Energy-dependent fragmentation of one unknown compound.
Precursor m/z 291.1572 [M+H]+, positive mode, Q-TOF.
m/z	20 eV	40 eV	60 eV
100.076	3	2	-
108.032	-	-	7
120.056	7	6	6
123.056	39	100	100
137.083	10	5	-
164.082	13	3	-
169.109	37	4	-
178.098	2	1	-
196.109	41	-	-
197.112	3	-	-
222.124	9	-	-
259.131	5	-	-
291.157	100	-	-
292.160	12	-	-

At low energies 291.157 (C13H19N6O2+) dominates the spectrum; 123.056 (C6H7N2O+) does so at high energies.
Fragments	196.109 C9H14N3O2+; 169.109 C7H13N4O+; 164.082 C8H10N3O+; 137.083 C6H9N4+; 123.056 C6H7N2O+
Formula	C13H18N6O2
Smiles	CCc1cc(C(=O)N2CC(OC)CC2c2ncn[nH]2)[nH]n1
